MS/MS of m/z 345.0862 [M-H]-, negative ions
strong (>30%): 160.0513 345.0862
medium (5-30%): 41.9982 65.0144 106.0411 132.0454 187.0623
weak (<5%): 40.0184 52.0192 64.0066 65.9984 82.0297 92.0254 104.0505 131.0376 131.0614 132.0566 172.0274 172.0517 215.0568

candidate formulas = C11H21F2N2O4PS (+2.0 ppm), C15H15ClN6O2 (-3.0 ppm), C13H24Cl2O6 (-4.4 ppm); 54 CHNOPSFCl formulas within 5 ppm
formula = C15H15ClN6O2
diagnostic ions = 41.9982 = cyanate
groups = amide; pyrazole; pyrimidine; aryl chloride
smiles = CCn1cc(Cl)c(C(=O)N2CCc3nc4cc[nH]n4c(=O)c3C2)n1
instrument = Orbitrap ID-X, MSn scans merged into one pseudo-MS2
collision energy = stepped or merged NCE 20/40/45/60
